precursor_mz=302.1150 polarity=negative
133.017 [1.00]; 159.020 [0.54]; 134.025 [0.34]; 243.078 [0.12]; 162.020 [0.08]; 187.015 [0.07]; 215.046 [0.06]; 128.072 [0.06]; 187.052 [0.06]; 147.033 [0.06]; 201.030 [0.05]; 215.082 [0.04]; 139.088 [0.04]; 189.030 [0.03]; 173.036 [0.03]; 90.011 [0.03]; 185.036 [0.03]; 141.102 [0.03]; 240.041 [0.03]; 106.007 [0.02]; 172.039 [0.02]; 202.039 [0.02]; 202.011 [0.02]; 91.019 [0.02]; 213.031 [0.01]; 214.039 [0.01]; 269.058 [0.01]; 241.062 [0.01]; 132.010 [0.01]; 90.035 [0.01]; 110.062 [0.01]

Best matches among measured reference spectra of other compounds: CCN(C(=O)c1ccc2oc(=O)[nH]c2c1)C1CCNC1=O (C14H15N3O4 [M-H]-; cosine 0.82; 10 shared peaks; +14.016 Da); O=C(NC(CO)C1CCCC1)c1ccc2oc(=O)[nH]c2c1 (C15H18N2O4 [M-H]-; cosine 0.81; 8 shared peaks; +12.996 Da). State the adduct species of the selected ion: [M-H]-. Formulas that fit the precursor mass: C15H23ClFNS (-0.3 ppm), C15H17N3O4 (+1.2 ppm), C9H18N7O3P (+4.6 ppm), C14H22ClNO4 (-4.8 ppm); 37 CHNOPSFCl formulas within 10 ppm. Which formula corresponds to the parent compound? C15H17N3O4. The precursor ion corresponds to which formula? C15H16N3O4-. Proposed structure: CNC(=O)C1CCCCN1C(=O)c1ccc2oc(=O)[nH]c2c1. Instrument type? Bruker timsTOF Pro 2. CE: 60 eV. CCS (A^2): 175.6.
